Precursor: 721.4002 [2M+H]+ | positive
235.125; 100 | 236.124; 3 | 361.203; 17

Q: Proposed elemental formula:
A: C19H25FN4O2
Q: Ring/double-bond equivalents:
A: 9
Q: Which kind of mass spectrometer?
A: Bruker timsTOF Pro 2
Q: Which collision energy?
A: 40 eV
Q: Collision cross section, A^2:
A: 276.1
